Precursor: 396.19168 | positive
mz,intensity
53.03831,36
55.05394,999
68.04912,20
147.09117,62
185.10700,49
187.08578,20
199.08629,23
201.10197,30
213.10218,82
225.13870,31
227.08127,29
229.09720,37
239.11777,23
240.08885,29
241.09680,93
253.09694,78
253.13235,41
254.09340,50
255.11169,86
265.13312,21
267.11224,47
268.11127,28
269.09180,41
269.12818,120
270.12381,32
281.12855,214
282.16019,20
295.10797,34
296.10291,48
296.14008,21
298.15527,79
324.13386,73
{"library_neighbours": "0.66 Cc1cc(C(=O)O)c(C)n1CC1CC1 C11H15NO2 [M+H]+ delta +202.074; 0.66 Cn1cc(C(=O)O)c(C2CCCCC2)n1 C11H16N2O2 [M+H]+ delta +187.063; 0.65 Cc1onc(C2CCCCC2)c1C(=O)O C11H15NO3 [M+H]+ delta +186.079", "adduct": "[M+H]+", "candidate_formulas": "C22H25N3O4 (-0.3 ppm), C22H31ClFNS (-1.5 ppm), C17H25F4N3O3 (+3.0 ppm), C19H32ClF2NOS (-4.3 ppm); 44 CHNOPSFCl formulas within 5 ppm", "formula": "C22H25N3O4", "fragments": "324.13386 C18H18N3O3+, 298.15527 C17H20N3O2+, 281.12855 C17H17N2O2+, 269.12818 C16H17N2O2+, 255.11169 C15H15N2O2+, 253.09694 C15H13N2O2+, 241.09680 C14H13N2O2+, 55.05394 C4H7+", "class": "Phenylpyridines", "smiles": "c12nc(-c3c(O)cccc3OCC3CC3)cc(C3CCCNC3)c1COC(=O)N2", "instrument": "Orbitrap ID-X", "collision_energy": "60% (normalized)"}
